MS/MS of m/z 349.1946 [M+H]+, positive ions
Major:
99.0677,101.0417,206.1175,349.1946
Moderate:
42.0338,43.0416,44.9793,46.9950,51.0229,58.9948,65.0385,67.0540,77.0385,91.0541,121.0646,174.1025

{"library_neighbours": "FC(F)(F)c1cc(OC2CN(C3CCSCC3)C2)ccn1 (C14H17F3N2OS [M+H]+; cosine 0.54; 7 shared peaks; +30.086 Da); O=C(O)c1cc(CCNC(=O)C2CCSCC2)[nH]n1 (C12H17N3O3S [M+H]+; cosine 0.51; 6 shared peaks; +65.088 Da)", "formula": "C19H28N2O2S", "fragments": "206.1175 C12H16NO2+; 101.0417 C5H9S+; 99.0677 C5H9NO+", "diagnostic_ions": "77.0385 = phenyl", "groups": "amide; tertiary amine; thioether; benzene ring", "smiles": "Cc1ccccc1OCC(=O)N1CCCN(C2CCSCC2)CC1", "instrument": "Orbitrap ID-X, MSn scans merged into one pseudo-MS2", "collision_energy": "NCE 20/40/45/60 merged"}
